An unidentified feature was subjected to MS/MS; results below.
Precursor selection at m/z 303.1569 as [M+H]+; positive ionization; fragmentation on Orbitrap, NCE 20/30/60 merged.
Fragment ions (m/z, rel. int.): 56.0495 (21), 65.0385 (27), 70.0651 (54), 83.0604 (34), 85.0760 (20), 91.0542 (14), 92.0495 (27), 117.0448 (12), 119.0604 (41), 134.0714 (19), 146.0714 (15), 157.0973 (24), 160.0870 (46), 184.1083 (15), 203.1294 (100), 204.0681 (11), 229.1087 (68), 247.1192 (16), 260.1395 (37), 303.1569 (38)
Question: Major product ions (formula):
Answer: 157.0973 C7H13N2O2+; 119.0604 C7H7N2+; 92.0495 C6H6N+; 83.0604 C4H7N2+; 70.0651 C4H8N+
Question: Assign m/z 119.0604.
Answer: C7H7N2+
Question: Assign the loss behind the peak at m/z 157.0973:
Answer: C7H6N4
Question: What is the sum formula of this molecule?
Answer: C14H18N6O2
Question: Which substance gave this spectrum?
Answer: ethyl 4-(1-phenyl-1H-tetraazol-5-yl)-1-piperazinecarboxylate
Question: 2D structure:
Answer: c1(N2CCN(C(=O)OCC)CC2)nnnn1-c1ccccc1
